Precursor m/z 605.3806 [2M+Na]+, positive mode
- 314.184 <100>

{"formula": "C16H25N3O2", "fragments": "314.184 C16H25N3NaO2+", "rdbe": "6", "instrument": "Bruker timsTOF Pro 2", "collision_energy": "20 eV", "ccs": "249.9"}
